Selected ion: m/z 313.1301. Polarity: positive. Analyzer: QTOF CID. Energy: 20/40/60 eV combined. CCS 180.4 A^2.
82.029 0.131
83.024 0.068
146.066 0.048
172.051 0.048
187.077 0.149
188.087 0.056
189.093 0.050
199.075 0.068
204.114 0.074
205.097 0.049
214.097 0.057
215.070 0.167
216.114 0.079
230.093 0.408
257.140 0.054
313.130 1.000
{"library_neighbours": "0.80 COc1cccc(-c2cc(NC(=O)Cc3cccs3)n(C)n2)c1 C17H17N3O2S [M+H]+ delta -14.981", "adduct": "[M+H]+", "formula": "C16H16N4O3", "smiles": "c1(OC)cccc(-c2cc(NC(=O)c3cc(C)no3)n(C)n2)c1", "name": "N-[3-(3-methoxyphenyl)-1-methyl-1H-pyrazol-5-yl]-3-methyl-1,2-oxazole-5-carboxamide"}
